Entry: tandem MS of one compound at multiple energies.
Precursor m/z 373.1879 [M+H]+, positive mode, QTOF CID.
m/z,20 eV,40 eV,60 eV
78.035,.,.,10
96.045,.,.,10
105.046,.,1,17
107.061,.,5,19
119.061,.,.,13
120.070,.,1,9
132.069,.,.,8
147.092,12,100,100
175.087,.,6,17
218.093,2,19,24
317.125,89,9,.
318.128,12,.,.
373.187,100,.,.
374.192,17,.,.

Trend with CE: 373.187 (C19H25N4O4+) dominant early, 147.092 (C9H11N2+) dominant late.
fragments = 317.125 C15H17N4O4+, 218.093 C11H12N3O2+, 175.087 C10H11N2O+, 147.092 C9H11N2+, 119.061 C7H7N2+, 107.061 C6H7N2+, 105.046 C6H5N2+, 96.045 C5H6NO+
formula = C19H24N4O4
smiles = CC(C)(C)OCc1cc(C(=O)NC2CCCN(c3cccnc3)C2=O)no1
